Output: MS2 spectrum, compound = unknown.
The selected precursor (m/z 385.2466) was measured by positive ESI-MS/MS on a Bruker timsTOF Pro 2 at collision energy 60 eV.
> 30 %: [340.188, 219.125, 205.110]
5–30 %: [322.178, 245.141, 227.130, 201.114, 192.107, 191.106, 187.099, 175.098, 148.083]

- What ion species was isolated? [M+H]+
- Which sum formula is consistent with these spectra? C19H28N8O
- Which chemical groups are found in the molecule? alcohol; tertiary amine; aniline nitrogen; piperazine; pyrrolidine; pyrimidine
- Predicted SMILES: CN(C)CC1CC(O)CN1c1cc(N2CCN(c3ccnnc3)CC2)ncn1
